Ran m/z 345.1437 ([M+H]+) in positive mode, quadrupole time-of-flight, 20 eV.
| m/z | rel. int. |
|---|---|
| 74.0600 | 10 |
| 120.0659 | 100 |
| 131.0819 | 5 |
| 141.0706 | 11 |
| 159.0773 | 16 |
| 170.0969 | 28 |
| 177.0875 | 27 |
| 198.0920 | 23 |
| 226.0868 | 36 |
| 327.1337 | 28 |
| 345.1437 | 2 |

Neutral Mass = 344.1372
Precursor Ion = C18H21N2O5+
Fragments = 327.1337 C18H19N2O4+, 226.0868 C14H12NO2+, 198.0920 C13H12NO+, 177.0875 C6H13N2O4+, 170.0969 C12H12N+, 159.0773 C6H11N2O3+, 141.0706 C11H9+, 120.0659 C4H10NO3+
Neutral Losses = H2O (water) to 327.1337
Formula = C18H20N2O5
Smiles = CC(O)(CNC(=O)CNC(=O)Cc1cccc2ccccc12)C(=O)O
